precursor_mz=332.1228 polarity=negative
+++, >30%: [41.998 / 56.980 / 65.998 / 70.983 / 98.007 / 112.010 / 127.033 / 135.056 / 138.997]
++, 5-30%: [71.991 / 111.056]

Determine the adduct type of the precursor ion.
[M-H]-
What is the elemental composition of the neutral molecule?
C17H20FN3OS
What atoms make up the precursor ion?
C17H19FN3OS-
MS2 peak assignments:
138.997 C5H3N2OS-, 127.033 C5H7N2S-, 112.010 C4H4N2S-, 98.007 C4H4NS-, 41.998 CNO-
Which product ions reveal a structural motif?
41.998 = cyanate
Write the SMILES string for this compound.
CNc1snc(C)c1C(=O)N1CCC(Cc2ccc(F)cc2)C1
Which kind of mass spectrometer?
Orbitrap ID-X
Which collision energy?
NCE 60%
